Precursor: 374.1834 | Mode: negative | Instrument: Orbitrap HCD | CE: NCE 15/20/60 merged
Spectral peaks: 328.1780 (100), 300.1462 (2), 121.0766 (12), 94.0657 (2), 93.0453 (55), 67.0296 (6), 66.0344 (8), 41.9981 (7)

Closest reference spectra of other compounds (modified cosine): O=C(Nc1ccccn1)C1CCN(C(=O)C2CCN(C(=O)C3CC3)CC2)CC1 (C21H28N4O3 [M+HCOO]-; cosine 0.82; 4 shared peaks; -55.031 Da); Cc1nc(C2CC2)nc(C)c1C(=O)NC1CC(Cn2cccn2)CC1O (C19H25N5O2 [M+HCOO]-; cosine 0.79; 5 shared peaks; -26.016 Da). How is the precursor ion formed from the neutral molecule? [M+HCOO]-. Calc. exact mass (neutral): 329.1852. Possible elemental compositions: C17H23N5O2 (+0.1 ppm), C9H25ClFN9O (-0.8 ppm), C14H27ClF3N3 (+1.9 ppm), C12H24ClN9 (+2.7 ppm), C12H26F3N5S (-2.7 ppm); 14 CHNOPSFCl formulas within 5 ppm. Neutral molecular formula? C17H23N5O2. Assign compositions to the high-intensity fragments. 328.1780 C17H22N5O2-; 121.0766 C7H9N2-; 93.0453 C5H5N2-; 66.0344 C4H4N-; 41.9981 CNO-. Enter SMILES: O=C(NC1CC(Cn2cccn2)CC1O)c1[nH]ncc1C1CCC1.
